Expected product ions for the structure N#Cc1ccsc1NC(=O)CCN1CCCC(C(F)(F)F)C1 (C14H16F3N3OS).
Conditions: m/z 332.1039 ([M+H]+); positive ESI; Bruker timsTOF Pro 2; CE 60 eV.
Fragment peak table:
> 30 %: 166.085
5–30 %: 77.021 97.046 103.036
≤ 5 %: 70.067 76.057 82.066 83.030 117.052 123.042 138.053
